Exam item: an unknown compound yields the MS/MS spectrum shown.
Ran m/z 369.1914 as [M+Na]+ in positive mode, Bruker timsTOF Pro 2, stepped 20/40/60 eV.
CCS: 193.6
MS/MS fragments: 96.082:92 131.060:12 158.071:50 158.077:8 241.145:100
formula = C18H26N4O3
smiles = NC(=O)c1cccc(C(=O)NCC2CCN(C3CCOCC3)CC2)n1
name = N2-{[1-(oxan-4-yl)piperidin-4-yl]methyl}pyridine-2,6-dicarboxamide
